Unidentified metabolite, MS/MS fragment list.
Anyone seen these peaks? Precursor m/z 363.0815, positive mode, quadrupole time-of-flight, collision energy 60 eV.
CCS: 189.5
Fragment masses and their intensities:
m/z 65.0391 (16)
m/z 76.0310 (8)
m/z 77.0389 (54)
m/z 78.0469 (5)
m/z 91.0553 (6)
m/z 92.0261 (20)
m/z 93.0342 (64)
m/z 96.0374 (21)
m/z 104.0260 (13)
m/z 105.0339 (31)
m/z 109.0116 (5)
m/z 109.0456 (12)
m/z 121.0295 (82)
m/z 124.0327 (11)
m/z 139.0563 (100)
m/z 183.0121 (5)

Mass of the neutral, [M+H]+ basis: 363.0815 - 1.0073 = 362.0742 Da
Note: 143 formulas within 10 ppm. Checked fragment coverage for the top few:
C15H9F3N6O2 +0.9 ppm, 100%
C17H15FN2O4S +1.6 ppm, 100%
C10H12F6N6S -1.7 ppm, 100%
C18H11FN6S -2.1 ppm, 100%
The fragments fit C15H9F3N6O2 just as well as C17H15FN2O4S, but the true formula is C17H15FN2O4S (+1.6 ppm, RDBE 11).
With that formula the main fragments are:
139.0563 C8H8FO+, loss of C9H8N2O3S
105.0339 C7H5O+, loss of C10H11FN2O3S
96.0374 C6H5F+, loss of C11H11N2O4S
92.0261 C6H4O+, loss of C11H12FN2O3S
77.0389 C6H5+, loss of C11H11FN2O4S; phenyl
The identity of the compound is COc1ccc(Cc2noc(-c3ccc(S(C)(=O)=O)cc3)n2)cc1F, formula C17H15FN2O4S.
